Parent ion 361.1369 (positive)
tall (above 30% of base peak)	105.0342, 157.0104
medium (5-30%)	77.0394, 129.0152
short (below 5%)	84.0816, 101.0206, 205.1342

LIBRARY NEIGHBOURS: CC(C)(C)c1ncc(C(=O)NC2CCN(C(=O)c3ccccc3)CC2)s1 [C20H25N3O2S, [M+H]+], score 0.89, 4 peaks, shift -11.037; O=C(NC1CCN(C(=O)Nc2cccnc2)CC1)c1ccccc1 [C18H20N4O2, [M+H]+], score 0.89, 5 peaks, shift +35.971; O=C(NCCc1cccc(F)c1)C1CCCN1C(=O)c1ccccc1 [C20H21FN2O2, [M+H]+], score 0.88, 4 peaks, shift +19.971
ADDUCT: [M+H]+
NEUTRAL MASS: 360.1285
CANDIDATE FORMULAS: C20H22FO3P (+1.6 ppm), C19H18F2N2O3 (+3.0 ppm), C17H20F4N2S (+3.6 ppm), C17H18ClFN6 (+8.5 ppm); 95 CHNOPSFCl formulas within 10 ppm
FORMULA: C19H18F2N2O3
FRAGMENTS: 157.0104 C7H3F2O2+; 129.0152 C6H3F2O+; 84.0816 C5H10N+
GROUPS: amide; phenol; benzene ring; piperidine; aryl fluoride
SMILES: O=C(NC1CCN(C(=O)c2cc(F)c(O)c(F)c2)CC1)c1ccccc1
INSTRUMENT: Bruker timsTOF Pro 2
COLLISION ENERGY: 40 eV
CCS: 185.0
